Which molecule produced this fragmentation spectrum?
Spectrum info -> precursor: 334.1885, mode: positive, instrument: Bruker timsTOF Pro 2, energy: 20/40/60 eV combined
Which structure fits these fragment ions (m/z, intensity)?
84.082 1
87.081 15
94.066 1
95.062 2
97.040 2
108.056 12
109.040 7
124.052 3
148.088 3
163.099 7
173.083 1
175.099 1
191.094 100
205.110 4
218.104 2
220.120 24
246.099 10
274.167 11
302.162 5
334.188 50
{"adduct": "[M+H]+", "formula": "C16H23N5O3", "smiles": "COC(C(=O)N1CC(C)(c2nnc(-c3cn(C)cn3)o2)C1)C(C)C"}
